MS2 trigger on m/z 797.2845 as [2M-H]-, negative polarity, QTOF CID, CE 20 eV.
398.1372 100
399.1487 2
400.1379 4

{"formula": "C20H22ClN5O2", "precursor_ion": "C40H43Cl2N10O4-", "rdbe": "12"}
